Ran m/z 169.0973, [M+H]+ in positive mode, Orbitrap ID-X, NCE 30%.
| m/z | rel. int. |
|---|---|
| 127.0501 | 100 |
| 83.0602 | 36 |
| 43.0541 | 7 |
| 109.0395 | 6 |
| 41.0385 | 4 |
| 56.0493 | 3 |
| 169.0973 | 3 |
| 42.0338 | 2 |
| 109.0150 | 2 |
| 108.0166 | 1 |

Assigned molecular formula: C8H12N2O2. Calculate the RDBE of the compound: 4. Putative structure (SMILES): c1nn(C(C)C)c(C)c1C(=O)O.
